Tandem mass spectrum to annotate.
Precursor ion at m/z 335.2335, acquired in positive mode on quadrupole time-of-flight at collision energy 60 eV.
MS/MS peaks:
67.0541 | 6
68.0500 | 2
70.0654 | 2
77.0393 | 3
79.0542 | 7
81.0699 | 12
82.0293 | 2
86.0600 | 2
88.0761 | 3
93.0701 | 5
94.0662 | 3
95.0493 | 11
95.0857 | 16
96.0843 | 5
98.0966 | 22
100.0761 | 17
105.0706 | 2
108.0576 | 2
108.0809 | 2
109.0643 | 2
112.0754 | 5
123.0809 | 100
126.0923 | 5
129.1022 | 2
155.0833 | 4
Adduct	[M+H]+
Formula	C19H30N2O3
Smiles	CCC1CN(C(=O)C(C)c2cc(C)oc2C)CC1N1CCOCC1
Name	2-(2,5-dimethylfuran-3-yl)-1-[3-ethyl-4-(morpholin-4-yl)pyrrolidin-1-yl]propan-1-one
